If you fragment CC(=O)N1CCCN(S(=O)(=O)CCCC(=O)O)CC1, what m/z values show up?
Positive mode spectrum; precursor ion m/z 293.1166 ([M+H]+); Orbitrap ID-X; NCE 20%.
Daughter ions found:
(251.1059, 1000) [C9H19N2O4S+] (233.0954, 666) [C9H17N2O3S+] (275.1062, 596) [C11H19N2O4S+] (293.1163, 406) [C11H21N2O5S+] (143.1176, 37) [C7H15N2O+] (87.0437, 24) [C4H7O2+]
